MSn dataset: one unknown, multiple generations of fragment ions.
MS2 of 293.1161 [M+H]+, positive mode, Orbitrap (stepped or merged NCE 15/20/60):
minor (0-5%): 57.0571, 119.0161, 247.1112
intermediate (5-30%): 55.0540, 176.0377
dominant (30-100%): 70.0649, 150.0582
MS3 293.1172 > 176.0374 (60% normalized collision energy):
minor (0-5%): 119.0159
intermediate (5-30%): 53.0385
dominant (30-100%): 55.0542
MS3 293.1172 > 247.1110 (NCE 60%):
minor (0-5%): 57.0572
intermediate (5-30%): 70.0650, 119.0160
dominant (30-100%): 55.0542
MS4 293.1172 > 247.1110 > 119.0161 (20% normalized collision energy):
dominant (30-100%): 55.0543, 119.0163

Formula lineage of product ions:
C11H21N2O5S+ -(C5H11NO2)-> C6H10NO3S+
C11H21N2O5S+ -(CH2O2)-> C10H19N2O3S+ -(C6H12N2O)-> C4H7O2S+
Q: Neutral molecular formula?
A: C11H20N2O5S
Q: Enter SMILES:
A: CC(C)C(NC(=O)N(C)C1CCS(=O)(=O)C1)C(=O)O
